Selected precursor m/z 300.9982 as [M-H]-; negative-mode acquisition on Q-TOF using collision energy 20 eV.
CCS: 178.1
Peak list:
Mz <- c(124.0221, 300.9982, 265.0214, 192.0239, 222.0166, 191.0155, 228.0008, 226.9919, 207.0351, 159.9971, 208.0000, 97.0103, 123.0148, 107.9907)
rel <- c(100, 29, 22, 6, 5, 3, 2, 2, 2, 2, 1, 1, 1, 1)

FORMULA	C10H11ClN4OS2
NAME	3-[(5-chlorothiophen-2-yl)methyl]-3-methyl-1-(5-methyl-1,3,4-thiadiazol-2-yl)urea
SMILES	Cc1nnc(NC(=O)N(C)Cc2ccc(Cl)s2)s1
